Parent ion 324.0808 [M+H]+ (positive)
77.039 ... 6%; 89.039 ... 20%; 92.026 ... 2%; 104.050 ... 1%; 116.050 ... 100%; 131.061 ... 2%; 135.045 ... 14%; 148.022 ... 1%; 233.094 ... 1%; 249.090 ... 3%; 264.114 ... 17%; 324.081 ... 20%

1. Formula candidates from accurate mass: C17H13N3O2S (+2.1 ppm), C9H17N5O4S2 (+4.1 ppm), C8H16F3N3O5S (-8.5 ppm); 72 CHNOPSFCl formulas within 10 ppm
2. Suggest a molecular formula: C17H13N3O2S
3. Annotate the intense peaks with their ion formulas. 116.050 C8H6N+; 89.039 C7H5+; 77.039 C6H5+
4. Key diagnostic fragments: 77.039 = phenyl
5. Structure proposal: S(Cc1ccccc1C#N)c1nnc(-c2ccccc2OC)o1
6. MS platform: Bruker timsTOF Pro 2
7. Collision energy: 20/40/60 eV combined
8. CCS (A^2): 171.5
